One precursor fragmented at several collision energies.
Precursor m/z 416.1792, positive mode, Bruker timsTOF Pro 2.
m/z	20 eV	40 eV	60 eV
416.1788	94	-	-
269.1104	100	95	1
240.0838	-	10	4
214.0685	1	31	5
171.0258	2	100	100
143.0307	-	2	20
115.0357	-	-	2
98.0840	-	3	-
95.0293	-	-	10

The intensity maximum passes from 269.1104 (C13H15F2N2O2+) at low energy to 171.0258 (C8H5F2O2+) at high energy.
Which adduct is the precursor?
[M+H]+
Interpreted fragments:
269.1104 C13H15F2N2O2+; 214.0685 C10H10F2NO2+; 171.0258 C8H5F2O2+; 143.0307 C7H5F2O+
Which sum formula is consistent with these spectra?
C22H23F2N3O3
Q: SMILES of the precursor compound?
C1CN(CC(=O)N2CCc3ccccc32)CCN1C(=O)c1cccc(OC(F)F)c1
